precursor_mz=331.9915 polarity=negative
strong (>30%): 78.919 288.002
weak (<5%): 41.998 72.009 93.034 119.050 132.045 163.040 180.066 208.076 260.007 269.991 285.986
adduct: [M-H]-
formula: C15H12BrNO3
fragments: 288.002 C14H11BrNO-; 260.007 C13H11BrN-; 208.076 C14H10NO-; 180.066 C9H10NO3-; 78.919 Br-
neutral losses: CO2 (carbon dioxide) to 288.002
smiles: C(C(=O)O)c1cccc(C(=O)c2ccc(Br)cc2)c1N
name: Bromfenac
instrument: Orbitrap ID-X, MSn scans merged into one pseudo-MS2
collision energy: merged NCE 15/20/40/60
